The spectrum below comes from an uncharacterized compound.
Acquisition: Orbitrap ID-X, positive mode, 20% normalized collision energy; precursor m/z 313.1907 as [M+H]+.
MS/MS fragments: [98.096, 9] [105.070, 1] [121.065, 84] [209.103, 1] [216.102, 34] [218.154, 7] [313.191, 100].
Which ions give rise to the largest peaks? 218.154 C14H20NO+, 216.102 C13H14NO2+, 121.065 C8H9O+, 98.096 C6H12N+. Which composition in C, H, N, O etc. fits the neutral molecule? C19H24N2O2. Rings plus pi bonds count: 9. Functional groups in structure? methoxy, tertiary amine, benzene ring, pyridine, piperidine. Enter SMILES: COc1ccccc1CN1CCCC(COc2ccncc2)C1.
